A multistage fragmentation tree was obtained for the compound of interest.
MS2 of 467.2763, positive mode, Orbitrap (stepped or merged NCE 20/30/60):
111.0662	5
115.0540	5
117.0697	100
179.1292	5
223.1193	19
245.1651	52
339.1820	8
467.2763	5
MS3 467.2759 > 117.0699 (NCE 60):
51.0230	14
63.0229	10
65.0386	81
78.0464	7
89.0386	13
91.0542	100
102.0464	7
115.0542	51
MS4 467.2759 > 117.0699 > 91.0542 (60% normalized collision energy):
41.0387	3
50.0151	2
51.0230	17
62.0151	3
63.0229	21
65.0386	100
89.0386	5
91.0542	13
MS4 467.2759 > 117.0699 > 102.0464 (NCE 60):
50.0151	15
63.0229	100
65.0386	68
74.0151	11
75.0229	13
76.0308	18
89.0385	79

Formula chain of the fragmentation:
C25H35N6O3+ -(C16H26N6O3)-> C9H9+ -(C2H2)-> C7H7+
C25H35N6O3+ -(C16H26N6O3)-> C9H9+ -(CH3)-> C8H6+
{"adduct": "[M+H]+", "formula": "C25H34N6O3", "smiles": "CC(=O)N1CCN(Cc2ccc(C(C)Nc3nccc(N4C(=O)OCC4C(C)C)n3)cc2)CC1", "name": "Mutant IDH1 inhibitor"}
